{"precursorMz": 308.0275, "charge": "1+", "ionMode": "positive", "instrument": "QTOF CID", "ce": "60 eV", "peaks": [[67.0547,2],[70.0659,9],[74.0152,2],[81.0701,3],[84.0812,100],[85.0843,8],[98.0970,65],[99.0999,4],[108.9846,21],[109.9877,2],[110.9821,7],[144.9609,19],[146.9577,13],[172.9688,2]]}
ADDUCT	[M+H]+
FORMULA	C12H15Cl2NO2S
RDBE	5
GROUPS	sulfonamide; benzene ring; piperidine; aryl chloride
SMILES	CC1CCCN(S(=O)(=O)c2ccc(Cl)c(Cl)c2)C1
